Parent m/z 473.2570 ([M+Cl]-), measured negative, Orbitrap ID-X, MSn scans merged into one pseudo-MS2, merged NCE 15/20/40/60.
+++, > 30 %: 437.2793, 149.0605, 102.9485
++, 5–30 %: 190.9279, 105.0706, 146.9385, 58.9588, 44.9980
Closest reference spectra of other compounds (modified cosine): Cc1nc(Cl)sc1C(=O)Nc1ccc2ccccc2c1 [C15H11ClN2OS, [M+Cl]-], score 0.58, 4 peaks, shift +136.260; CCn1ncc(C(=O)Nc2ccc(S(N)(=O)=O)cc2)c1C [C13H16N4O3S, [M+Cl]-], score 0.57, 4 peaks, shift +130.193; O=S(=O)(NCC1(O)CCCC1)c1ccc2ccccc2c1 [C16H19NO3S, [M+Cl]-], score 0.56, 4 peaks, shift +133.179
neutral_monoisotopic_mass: 438.2882
Formulas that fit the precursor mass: C21H39N6O2P (+0.9 ppm), C27H38N2O3 (-1.5 ppm), C27H41ClF2 (+2.5 ppm), C22H41F3N2OS (-3.6 ppm), C20H43N2O6P (+3.9 ppm); 24 CHNOPSFCl formulas within 5 ppm
Which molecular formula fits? C27H38N2O3
Peak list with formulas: 437.2793 C27H37N2O3-; 149.0605 C9H9O2-; 105.0706 C8H9-
What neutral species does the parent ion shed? ClH (hydrogen chloride) to 437.2793
So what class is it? Benzenoids > Benzene and substituted derivatives > Benzoic acids and derivatives
Compound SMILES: CCCC(N(NC(=O)c1cccc(OC)c1CC)C(=O)c1cc(C)cc(C)c1)C(C)(C)C
What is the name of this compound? Veledimex
